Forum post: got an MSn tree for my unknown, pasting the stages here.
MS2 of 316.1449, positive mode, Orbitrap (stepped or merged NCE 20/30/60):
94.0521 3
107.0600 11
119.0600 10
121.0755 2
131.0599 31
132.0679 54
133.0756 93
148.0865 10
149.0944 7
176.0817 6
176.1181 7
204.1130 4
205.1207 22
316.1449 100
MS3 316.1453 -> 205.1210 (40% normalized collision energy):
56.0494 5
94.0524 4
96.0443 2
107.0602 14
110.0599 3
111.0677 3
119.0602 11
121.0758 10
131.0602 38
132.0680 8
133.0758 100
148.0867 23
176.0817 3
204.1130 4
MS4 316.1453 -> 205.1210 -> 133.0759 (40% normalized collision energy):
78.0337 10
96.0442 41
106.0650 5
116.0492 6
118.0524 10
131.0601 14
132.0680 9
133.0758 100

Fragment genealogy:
C17H19FN3O2+ -(C6H4FO)-> C11H15N3O+ -(C3H6NO)-> C8H9N2+
Adduct	[M+H]+
Formula	C17H18FN3O2
Smiles	CC(Oc1ccccc1F)C(=O)NC1CN(c2ccccn2)C1
